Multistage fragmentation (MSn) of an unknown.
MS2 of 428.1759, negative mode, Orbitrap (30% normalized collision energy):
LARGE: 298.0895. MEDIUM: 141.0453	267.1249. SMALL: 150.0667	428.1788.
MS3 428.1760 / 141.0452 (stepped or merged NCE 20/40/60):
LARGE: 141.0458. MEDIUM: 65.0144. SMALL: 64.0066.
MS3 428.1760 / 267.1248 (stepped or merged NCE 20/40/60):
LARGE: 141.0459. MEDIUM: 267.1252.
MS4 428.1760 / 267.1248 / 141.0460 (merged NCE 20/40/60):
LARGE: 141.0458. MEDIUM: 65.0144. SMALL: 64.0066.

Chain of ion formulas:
C21H26N5O3S-, minus C6H11NO2S gives C15H15N4O-
adduct	[M-H]-
formula	C21H27N5O3S
smiles	COCCCNC(=O)CSc1nnc(-c2c[nH]c3ccccc23)n1CC1CCCO1
